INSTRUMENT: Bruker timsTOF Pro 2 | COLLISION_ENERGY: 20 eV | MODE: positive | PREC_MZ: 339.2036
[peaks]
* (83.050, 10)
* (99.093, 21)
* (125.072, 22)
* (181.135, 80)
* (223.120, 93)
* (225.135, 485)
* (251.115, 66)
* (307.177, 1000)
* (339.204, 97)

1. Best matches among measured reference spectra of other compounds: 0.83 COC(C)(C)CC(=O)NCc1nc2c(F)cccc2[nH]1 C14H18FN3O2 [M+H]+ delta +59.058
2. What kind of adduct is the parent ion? [M+H]+
3. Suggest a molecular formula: C16H26N4O4
4. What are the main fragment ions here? 307.177 C15H23N4O3+, 251.115 C11H15N4O3+, 225.135 C10H17N4O2+, 223.120 C10H15N4O2+, 181.135 C10H17N2O+
5. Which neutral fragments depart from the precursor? CH4O (methanol) to 307.177
6. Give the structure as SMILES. COC(C)(C)CC(=O)N1CCN(CC(=O)Nc2cc(C)on2)CC1
